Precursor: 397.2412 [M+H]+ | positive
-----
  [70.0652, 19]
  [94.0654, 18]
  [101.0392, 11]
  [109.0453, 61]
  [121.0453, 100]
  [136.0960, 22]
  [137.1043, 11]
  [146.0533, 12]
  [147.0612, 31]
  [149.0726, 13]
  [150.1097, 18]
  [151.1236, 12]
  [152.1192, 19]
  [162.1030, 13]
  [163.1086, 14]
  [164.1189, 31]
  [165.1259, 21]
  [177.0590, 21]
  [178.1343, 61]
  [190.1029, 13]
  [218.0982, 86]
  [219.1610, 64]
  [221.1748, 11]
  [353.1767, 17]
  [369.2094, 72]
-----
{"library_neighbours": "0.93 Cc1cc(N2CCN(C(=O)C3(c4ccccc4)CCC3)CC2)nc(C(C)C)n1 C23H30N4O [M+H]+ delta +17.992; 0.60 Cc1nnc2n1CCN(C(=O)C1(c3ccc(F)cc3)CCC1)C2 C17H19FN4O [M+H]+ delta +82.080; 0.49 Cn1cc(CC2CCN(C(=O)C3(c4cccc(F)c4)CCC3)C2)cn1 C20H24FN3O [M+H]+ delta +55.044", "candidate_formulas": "C23H29FN4O (+3.5 ppm), C20H39ClFO2P (-5.3 ppm), C16H34FN4O4P (+9.5 ppm); 52 CHNOPSFCl formulas within 10 ppm", "formula": "C23H29FN4O", "smiles": "Cc1cc(N2CCN(C(=O)C3(c4ccc(F)cc4)CCC3)CC2)nc(C(C)C)n1", "instrument": "Bruker timsTOF Pro 2", "collision_energy": "60 eV", "ccs": "194.7"}
